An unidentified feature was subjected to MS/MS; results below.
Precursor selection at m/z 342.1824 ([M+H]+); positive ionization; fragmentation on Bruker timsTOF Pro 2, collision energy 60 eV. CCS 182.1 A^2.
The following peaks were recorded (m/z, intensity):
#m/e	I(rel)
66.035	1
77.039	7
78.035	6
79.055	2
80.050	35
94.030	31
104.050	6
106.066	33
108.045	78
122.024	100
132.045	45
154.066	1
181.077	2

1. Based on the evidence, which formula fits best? C19H23N3O3
2. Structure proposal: c1(O)ncccc1C(=O)Nc1ccccc1CN1CC(C)OC(C)C1
